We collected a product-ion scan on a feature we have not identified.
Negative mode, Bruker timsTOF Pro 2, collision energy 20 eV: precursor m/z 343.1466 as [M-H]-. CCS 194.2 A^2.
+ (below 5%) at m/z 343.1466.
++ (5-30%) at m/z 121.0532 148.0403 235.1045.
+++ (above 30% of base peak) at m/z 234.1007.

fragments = 234.1007 C12H14N2O3-, 148.0403 C8H6NO2-, 121.0532 C7H7NO-
formula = C19H21FN2O3
smiles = CC(=O)NC(C)C(=O)Nc1ccc(OCc2cccc(F)c2)cc1C
